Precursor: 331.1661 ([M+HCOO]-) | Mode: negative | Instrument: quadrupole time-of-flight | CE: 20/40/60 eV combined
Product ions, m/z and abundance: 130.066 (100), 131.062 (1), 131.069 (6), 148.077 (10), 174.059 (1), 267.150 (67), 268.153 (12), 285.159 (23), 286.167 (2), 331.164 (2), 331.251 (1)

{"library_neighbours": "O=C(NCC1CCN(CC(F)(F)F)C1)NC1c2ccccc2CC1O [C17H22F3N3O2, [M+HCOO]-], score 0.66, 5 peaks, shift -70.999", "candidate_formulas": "C17H22N2O2 (-0.8 ppm), C12H23ClN6 (+2.2 ppm), C7H23FN8OS (-7.2 ppm), C15H21F3N2 (+7.7 ppm), C9H23FN4O5 (+9.3 ppm); 18 CHNOPSFCl formulas within 10 ppm", "formula": "C17H22N2O2", "groups": "alcohol; urea; benzene ring", "smiles": "O=C(NCC1CC=CCC1)NC1c2ccccc2CC1O"}
